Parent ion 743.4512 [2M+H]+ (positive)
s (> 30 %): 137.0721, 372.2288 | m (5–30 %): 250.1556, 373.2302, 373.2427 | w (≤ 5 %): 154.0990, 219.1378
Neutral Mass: 371.2209
Formula: C21H29N3O3
Fragments: 372.2288 C21H30N3O3+; 250.1556 C13H20N3O2+; 154.0990 C7H12N3O+; 137.0721 C7H9N2O+
Smiles: CCOc1ccc(C2(CNC(=O)c3cn(C)nc3CC)CCOCC2)cc1
Instrument: Bruker timsTOF Pro 2
Collision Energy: 20/40/60 eV combined
Ccs: 282.3
